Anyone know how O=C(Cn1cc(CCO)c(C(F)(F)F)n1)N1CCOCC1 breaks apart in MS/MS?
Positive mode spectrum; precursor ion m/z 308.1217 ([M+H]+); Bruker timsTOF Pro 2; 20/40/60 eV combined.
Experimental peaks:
86.061 8 C4H8NO+
93.045 2 C5H5N2+
100.076 46 C5H10NO+
105.045 3 C6H5N2+
114.055 5 C5H8NO2+
128.031 3
128.071 11 C6H10NO2+
153.046 2 C7H6FN2O+
155.042 3 C7H5F2N2+
157.057 2 C7H7F2N2+
163.049 4 C6H6F3N2+
175.048 14 C7H6F3N2+
177.064 12 C7H8F3N2+
193.059 15 C7H8F3N2O+
248.104 34 C12H14N3O3+
268.110 9 C12H15FN3O3+
270.106 7
288.116 6 C12H16F2N3O3+
290.112 100 C12H15F3N3O2+
308.122 98 C12H17F3N3O3+
CCS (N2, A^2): 166.0
